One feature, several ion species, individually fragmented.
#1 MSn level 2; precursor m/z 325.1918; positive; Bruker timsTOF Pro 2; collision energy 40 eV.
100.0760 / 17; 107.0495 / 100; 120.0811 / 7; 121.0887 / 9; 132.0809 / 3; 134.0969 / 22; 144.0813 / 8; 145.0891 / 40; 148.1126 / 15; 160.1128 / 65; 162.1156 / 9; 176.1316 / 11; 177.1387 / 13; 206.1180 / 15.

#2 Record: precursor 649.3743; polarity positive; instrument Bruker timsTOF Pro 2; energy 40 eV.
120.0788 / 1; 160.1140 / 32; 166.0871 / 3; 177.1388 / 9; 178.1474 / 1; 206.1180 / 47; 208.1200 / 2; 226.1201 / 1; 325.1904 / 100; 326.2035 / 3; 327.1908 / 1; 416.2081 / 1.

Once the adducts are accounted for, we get 324.1845 from 325.1918 as [M+H]+, 324.1835 from 649.3743 as [2M+H]+.
Formula: C20H24N2O2
Fragments: from the [M+H]+ precursor, 160.1128 C11H14N+, 145.0891 C10H11N+, 134.0969 C9H12N+, 107.0495 C7H7O+, 100.0760 C5H10NO+
Smiles: c1cc(CCC(=O)N2Cc3ccccc3N(C)CC2C)ccc1O
